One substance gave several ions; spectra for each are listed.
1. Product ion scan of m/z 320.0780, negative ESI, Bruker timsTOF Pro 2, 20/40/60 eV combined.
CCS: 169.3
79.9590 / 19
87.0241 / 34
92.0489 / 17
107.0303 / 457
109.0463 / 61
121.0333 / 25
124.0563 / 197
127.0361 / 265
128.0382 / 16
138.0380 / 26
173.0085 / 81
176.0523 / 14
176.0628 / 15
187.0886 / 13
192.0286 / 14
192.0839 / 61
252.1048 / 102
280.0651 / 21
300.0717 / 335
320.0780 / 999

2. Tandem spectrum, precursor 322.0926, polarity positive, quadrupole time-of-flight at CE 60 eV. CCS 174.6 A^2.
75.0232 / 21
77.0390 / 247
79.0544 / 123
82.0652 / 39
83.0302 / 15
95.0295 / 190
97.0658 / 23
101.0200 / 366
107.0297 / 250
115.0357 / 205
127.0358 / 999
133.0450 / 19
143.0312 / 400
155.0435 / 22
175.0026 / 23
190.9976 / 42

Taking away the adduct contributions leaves 321.0853 from 320.0780 as [M-H]-, 321.0853 from 322.0926 as [M+H]+.
Formula	C13H17F2NO4S
Fragments	from the [M-H]- precursor, 300.0717 C13H15FNO4S-, 127.0361 C7H5F2-, 109.0463 C7H6F-, 107.0303 C7H4F-, 87.0241 C7H3-
Smiles	C1(CO)CCC(CNS(=O)(=O)c2c(F)cc(C)cc2F)O1
